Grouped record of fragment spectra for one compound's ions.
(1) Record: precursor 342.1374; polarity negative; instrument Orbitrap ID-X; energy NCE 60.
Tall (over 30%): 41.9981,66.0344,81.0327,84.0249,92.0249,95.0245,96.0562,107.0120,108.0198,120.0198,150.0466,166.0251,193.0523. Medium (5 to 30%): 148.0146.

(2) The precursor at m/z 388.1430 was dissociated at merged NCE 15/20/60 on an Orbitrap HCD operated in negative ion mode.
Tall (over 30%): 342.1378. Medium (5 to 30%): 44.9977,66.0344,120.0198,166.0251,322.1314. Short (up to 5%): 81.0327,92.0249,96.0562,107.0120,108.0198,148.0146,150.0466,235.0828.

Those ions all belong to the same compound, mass 343.1447 from 342.1374 as [M-H]-; 343.1448 from 388.1430 as [M+HCOO]-.
Which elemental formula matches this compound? C14H19F2N5O3. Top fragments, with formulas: from the [M-H]- precursor, 120.0198 C5H2N3O-; 108.0198 C4H2N3O-; 107.0120 C4HN3O-; 81.0327 C3H3N3-; 66.0344 C4H4N-. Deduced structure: C1CN(C(=O)Cn2cc(NC(=O)N3CCC(F)(F)C3)cn2)CCO1.
